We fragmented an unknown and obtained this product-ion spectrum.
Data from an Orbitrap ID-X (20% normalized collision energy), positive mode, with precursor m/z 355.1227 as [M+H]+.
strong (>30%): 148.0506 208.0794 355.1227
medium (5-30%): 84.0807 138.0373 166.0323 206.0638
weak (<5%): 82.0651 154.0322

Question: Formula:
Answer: C18H18N4O2S
Question: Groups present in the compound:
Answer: amide; pyridine; piperidine; thiophene; pyrimidine
Question: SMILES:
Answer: O=C(Cc1cccs1)N1CCC(n2cnc3ncccc3c2=O)CC1
